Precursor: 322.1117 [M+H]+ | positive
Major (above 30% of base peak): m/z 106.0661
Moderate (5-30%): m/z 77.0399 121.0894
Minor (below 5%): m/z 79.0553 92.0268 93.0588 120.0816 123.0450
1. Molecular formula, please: C16H19NO4S
2. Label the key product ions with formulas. 121.0894 C8H11N+, 106.0661 C7H8N+, 77.0399 C6H5+
3. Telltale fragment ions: 77.0399 = phenyl
4. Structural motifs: methoxy; aniline nitrogen; sulfonamide; benzene ring
5. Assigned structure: O=S(=O)(Nc1ccccc1CC)c1cc(OC)ccc1OC
6. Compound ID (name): N-(2-ethylphenyl)-2,5-dimethoxybenzene-1-sulfonamide
7. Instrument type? Bruker timsTOF Pro 2
8. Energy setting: 60 eV
9. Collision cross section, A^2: 169.6
